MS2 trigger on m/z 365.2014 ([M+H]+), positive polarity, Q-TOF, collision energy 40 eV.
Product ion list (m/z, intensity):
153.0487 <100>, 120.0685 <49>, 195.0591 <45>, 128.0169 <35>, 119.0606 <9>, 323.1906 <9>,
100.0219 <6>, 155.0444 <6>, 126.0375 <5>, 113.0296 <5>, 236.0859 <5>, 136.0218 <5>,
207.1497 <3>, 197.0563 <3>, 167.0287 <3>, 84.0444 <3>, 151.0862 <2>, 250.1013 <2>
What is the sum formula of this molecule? C18H28N4O2S
Proposed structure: CC(=O)N(c1nc(CNC2CCC(=O)NC2C(C)(C)C)cs1)C1CC1
